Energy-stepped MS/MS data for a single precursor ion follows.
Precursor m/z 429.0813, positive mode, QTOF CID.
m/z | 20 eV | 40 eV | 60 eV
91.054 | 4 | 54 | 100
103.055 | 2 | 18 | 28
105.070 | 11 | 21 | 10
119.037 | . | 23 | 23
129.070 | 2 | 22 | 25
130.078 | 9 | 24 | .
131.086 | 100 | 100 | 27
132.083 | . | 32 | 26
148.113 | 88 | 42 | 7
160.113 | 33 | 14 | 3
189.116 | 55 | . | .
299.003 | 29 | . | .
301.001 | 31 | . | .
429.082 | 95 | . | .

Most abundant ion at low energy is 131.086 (C10H11+); at high energy it is 91.054 (C7H7+).
Which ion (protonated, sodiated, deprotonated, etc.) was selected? [M+H]+
Peak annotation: 299.003 C11H12BrN2O3+; 189.116 C12H15NO+; 160.113 C11H14N+; 148.113 C10H14N+; 131.086 C10H11+; 130.078 C10H10+; 129.070 C10H9+; 105.070 C8H9+
Which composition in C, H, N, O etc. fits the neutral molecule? C21H21BrN2O3
Structure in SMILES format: CCOc1cc(C#N)cc(Br)c1OCC(=O)NCC1(c2ccccc2)CC1
